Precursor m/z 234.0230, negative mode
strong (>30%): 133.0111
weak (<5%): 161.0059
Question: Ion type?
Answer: [M-H]-
Question: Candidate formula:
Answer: C11H9NO3S
Question: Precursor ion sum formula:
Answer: C11H8NO3S-
Question: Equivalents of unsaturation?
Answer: 8
Question: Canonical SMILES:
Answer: O=C(O)CNC(=O)c1ccc2sccc2c1
Question: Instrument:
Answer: Orbitrap ID-X
Question: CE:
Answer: NCE 60
